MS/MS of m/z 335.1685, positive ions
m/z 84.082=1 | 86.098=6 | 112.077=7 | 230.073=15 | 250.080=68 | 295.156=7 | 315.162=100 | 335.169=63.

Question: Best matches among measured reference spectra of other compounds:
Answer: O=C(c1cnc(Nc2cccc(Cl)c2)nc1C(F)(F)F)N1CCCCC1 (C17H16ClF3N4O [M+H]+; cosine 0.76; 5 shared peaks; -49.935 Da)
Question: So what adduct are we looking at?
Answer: [M+H]+
Question: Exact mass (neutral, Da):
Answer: 334.1605
Question: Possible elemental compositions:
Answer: C19H24ClFN2 (+0.1 ppm), C17H20F2N4O (+2.1 ppm), C10H17F3N10 (+6.7 ppm); 37 CHNOPSFCl formulas within 10 ppm
Question: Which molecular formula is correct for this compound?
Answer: C17H20F2N4O
Question: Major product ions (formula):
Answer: 315.162 C17H20FN4O+, 295.156 C17H19N4O+, 250.080 C12H10F2N3O+, 230.073 C12H9FN3O+, 112.077 C6H10NO+
Question: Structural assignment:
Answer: Cc1ccccc1-n1ncc(NC(=O)N2CCCCC2)c1C(F)F
Question: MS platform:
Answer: Bruker timsTOF Pro 2
Question: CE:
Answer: 20 eV
Question: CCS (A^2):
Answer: 179.1
